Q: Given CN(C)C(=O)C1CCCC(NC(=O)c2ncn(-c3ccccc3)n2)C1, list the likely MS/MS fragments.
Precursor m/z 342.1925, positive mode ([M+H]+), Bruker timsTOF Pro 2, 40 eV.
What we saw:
MAJOR [over 30%] | 154.1232
MODERATE [5 to 30%] | 72.0446 / 172.0513
MINOR [up to 5%] | 81.0705 / 189.0785
Collision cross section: 186.8
